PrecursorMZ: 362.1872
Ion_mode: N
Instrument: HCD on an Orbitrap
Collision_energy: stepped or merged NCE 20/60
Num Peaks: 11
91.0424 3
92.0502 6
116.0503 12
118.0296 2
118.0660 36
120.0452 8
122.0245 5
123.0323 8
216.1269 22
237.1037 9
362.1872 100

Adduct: [M-H]-
Neutral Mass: 363.1947
Precursor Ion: C22H24N3O2-
Fragments: 237.1037 C15H13N2O-, 216.1269 C13H16N2O-, 120.0452 C7H6NO-, 118.0660 C8H8N-, 116.0503 C8H6N-
Formula: C22H25N3O2
Rdbe: 12
Groups: amide, secondary amine, benzene ring, pyrrolidine
Smiles: O=C(CCC1CCNC1)Nc1ccc(C(=O)N2CCc3ccccc32)cc1
